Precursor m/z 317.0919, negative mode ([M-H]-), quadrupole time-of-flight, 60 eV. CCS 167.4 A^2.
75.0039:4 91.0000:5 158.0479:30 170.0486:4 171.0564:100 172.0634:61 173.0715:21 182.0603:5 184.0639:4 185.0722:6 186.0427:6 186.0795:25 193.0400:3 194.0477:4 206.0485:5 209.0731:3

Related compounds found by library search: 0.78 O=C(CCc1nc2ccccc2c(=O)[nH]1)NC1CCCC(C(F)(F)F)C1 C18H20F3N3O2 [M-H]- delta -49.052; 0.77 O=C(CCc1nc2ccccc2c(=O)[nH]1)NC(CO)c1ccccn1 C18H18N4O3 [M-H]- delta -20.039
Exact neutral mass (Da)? 318.0991
Based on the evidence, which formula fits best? C14H14F4N2O2
Determine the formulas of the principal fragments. 186.0795 C11H10N2O-, 173.0715 C10H9N2O-, 171.0564 C10H7N2O-
Can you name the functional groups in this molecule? benzene ring; pyrimidine
Structural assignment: CCc1ccc2nc(COCC(F)(F)C(F)F)[nH]c(=O)c2c1
What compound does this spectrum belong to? 6-ethyl-2-[(2,2,3,3-tetrafluoropropoxy)methyl]-3,4-dihydroquinazolin-4-one
